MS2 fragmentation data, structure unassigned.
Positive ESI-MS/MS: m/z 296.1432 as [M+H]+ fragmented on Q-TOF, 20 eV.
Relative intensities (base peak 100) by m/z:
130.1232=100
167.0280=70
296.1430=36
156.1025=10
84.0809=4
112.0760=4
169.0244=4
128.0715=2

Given [M+H]+, one obtains M = 296.1432 - 1.0073 = 295.1359 Da.
Even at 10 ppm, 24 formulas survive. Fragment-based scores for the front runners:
C14H21N3O2S +1.6 ppm, 98%
C13H23ClFNO3 +3.0 ppm, 98%
C12H23FNO4P +3.6 ppm, 98%
C10H21N3O7 -6.9 ppm, 62%
Tied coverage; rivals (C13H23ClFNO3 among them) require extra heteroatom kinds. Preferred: C14H21N3O2S, +1.6 ppm, RDBE 6.
Assigned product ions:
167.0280 C7H7N2OS+, loss of C7H15NO
156.1025 C8H14NO2+, loss of C6H8N2S
130.1232 C7H16NO+, loss of C7H6N2OS
112.0760 C6H10NO+, loss of C8H12N2OS
84.0809 C5H10N+, loss of C9H12N2O2S
Fragment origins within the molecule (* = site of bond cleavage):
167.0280 *C(=O)Nc1nc(C2CC2)cs1
156.1025 *C(=O)N1CCC(COCC)C1
130.1232 *N1CCC(COCC)C1
84.0809 *CC1CCN(*)C1
In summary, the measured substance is CCOCC1CCN(C(=O)Nc2nc(C3CC3)cs2)C1, of composition C14H21N3O2S.
